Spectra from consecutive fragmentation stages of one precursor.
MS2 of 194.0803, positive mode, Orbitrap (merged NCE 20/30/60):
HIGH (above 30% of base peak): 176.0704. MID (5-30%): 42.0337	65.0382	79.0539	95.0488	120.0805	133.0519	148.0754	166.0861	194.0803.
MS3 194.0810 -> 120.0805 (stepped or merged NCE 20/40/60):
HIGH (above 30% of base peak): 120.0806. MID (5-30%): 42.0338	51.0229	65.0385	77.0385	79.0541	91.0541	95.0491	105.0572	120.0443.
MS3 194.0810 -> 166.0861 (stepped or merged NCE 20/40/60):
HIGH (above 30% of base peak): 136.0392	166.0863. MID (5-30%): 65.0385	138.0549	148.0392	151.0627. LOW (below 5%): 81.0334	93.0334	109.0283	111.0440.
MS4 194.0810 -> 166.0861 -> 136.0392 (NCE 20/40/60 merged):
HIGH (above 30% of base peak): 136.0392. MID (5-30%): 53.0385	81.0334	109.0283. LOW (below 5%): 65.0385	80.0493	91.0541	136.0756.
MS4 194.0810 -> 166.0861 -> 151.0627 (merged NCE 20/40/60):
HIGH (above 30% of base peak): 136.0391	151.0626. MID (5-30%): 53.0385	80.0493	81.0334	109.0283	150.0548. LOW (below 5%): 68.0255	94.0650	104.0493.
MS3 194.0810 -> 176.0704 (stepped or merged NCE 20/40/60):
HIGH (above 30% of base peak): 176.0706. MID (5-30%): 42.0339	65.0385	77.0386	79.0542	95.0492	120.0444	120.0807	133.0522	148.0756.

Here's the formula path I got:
C10H12NO3+ -(C2H2O3)-> C8H10N+
C10H12NO3+ -(CO)-> C9H12NO2+ -(C2H6)-> C7H6NO2+
C10H12NO3+ -(CO)-> C9H12NO2+ -(CH3)-> C8H9NO2+
C10H12NO3+ -(H2O)-> C10H10NO2+
- By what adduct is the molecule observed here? [M+H]+
- Candidate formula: C10H11NO3
- Annotation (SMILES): CN1CCOc2c(C(=O)O)cccc21
